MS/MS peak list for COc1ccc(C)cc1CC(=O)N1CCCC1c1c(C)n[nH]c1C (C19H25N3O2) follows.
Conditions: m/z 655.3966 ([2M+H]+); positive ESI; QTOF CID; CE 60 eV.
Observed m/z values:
70.0662 83 C4H8N+
105.0706 7 C8H9+
135.0811 91 C9H11O+
137.1087 4 C8H13N2+
149.1080 100 C9H13N2+
166.1346 94 C9H16N3+
232.1341 4 C14H18NO2+
328.2032 16 C19H26N3O2+
